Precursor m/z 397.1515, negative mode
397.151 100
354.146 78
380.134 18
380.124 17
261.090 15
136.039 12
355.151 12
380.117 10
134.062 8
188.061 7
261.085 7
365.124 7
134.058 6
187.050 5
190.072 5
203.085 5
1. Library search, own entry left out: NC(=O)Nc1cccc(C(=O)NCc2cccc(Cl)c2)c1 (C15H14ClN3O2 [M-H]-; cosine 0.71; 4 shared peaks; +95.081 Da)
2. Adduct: [M-H]-
3. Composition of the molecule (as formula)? C20H22N4O5
4. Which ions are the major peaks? 380.124 C20H18N3O5-, 365.124 C19H17N4O4-, 354.146 C19H20N3O4-, 261.085 C13H13N2O4-, 188.061 C10H8N2O2-, 187.050 C10H7N2O2-, 136.039 C7H6NO2-, 134.062 C8H8NO-
5. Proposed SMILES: COc1cc(OC)cc(N2CCC(NC(=O)c3cccc(NC(N)=O)c3)C2=O)c1
6. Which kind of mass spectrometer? Bruker timsTOF Pro 2
7. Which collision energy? stepped 20/40/60 eV
8. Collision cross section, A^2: 210.3
